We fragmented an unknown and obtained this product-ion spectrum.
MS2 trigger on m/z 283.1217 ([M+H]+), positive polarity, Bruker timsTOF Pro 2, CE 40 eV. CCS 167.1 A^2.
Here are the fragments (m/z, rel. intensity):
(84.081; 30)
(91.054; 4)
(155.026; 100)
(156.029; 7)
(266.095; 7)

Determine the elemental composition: C14H19ClN2O2
Structure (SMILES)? COc1ccc(CC(=O)N2CCCC2CN)c(Cl)c1
